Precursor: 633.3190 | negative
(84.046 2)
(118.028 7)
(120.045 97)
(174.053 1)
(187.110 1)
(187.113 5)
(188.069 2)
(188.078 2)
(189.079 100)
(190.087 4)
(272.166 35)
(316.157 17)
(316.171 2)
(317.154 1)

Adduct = [2M-H]-
Neutral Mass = 317.1627
Formula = C18H23NO4
Fragments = 316.157 C18H22NO4-; 272.166 C17H22NO2-; 120.045 C7H6NO-
Smiles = O=C(O)C1(C(=O)NCc2ccc(OC3CCCCC3)cc2)CC1
Instrument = Bruker timsTOF Pro 2
Collision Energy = 60 eV
Ccs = 253.4
